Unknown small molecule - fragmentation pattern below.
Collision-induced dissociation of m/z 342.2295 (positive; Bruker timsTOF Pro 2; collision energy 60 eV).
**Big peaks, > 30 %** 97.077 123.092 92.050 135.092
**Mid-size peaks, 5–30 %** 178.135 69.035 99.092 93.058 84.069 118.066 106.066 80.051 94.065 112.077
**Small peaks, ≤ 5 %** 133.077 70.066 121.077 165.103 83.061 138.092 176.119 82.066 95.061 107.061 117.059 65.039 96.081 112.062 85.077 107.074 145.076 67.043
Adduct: [M+H]+
Formula: C19H27N5O
Rdbe: 9
Groups: amide, tertiary amine, pyridine, piperazine, pyrazole
Name: 3-(3,5-dimethyl-1H-pyrazol-1-yl)-1-{4-[(pyridin-2-yl)methyl]piperazin-1-yl}butan-1-one
Smiles: Cc1cc(C)n(C(C)CC(=O)N2CCN(Cc3ccccn3)CC2)n1
